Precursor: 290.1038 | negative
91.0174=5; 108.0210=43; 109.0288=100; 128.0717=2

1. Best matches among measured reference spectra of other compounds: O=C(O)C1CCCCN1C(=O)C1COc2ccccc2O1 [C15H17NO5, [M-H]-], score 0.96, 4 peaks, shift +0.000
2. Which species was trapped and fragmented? [M-H]-
3. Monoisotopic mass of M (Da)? 291.1107
4. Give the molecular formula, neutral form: C15H17NO5
5. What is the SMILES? O1c2ccccc2OCC1C(=O)N(CC(=O)O)CC1CC1
6. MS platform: Bruker timsTOF Pro 2
7. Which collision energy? 60 eV
8. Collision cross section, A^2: 243.5
